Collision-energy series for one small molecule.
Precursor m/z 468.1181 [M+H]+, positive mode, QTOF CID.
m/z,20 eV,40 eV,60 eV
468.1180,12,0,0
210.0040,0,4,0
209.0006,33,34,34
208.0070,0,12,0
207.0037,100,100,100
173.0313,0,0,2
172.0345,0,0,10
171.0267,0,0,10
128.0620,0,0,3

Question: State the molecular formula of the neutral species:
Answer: C21H26ClN3O3S2
Question: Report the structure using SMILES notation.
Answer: O=C(CN1CCN(Cc2ccc(-c3ccccc3Cl)s2)CC1)NC1CCS(=O)(=O)C1
